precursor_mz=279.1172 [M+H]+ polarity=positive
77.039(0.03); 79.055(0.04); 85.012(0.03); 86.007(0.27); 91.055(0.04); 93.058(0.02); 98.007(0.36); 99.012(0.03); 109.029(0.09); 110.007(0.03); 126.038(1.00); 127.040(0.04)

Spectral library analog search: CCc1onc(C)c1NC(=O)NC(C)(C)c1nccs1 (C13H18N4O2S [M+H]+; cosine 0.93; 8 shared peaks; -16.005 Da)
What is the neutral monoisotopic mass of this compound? 278.1089
Molecular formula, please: C14H18N2O2S
What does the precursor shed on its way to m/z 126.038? C8H11NO2
Structure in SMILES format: CC(C)c1ccoc1C(=O)NC(C)(C)c1nccs1
Annotated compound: 3-(propan-2-yl)-N-[2-(1,3-thiazol-2-yl)propan-2-yl]furan-2-carboxamide
Instrument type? Bruker timsTOF Pro 2
Energy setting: 60 eV
Collision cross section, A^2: 166.3
